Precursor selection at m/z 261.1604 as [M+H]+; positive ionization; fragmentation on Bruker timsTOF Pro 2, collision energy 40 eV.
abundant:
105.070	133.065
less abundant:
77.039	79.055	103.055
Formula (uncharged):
C15H20N2O2
Annotated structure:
Cc1cccc(C(=O)N2CCC(CC(N)=O)C2)c1C
